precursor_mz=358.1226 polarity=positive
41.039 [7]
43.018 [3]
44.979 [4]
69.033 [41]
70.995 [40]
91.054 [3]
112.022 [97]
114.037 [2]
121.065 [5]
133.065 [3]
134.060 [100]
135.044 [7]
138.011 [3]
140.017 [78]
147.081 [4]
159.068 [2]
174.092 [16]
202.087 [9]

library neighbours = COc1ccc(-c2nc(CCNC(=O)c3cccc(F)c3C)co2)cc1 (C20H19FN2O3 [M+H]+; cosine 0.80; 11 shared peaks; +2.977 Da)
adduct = [M+H]+
formula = C18H19N3O3S
fragments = 202.087 C12H12NO2+, 174.092 C11H12NO+, 140.017 C6H6NOS+, 134.060 C8H8NO+, 112.022 C5H6NS+
rdbe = 11
groups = amide, methoxy, benzene ring, thiazole
smiles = COc1ccc(-c2nc(CCNC(=O)c3sc(C)nc3C)co2)cc1
instrument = Orbitrap ID-X
collision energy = NCE 60%
